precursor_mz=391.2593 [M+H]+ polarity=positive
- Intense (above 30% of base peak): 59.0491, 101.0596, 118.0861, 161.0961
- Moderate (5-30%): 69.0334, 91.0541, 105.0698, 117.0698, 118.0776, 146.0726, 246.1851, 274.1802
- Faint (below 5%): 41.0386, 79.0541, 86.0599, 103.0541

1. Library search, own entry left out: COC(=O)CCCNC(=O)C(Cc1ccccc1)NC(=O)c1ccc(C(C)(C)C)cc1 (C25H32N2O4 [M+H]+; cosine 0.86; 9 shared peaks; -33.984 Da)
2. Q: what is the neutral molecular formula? C22H34N2O4
3. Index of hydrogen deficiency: 7
4. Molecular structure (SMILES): COC(=O)CCCNC(=O)C(CC(C)C)NC(=O)c1ccc(C(C)(C)C)cc1
5. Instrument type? Orbitrap ID-X, MSn scans merged into one pseudo-MS2
6. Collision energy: NCE 15/20/40/60 merged
